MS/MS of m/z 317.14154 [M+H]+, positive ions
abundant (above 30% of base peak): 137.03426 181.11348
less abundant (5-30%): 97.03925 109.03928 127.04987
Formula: C16H17FN4O2
Smiles: O=C(Cn1ncccc1=O)N1CCN(c2ccc(F)cc2)CC1
Instrument: Orbitrap ID-X
Collision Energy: 30% (normalized)
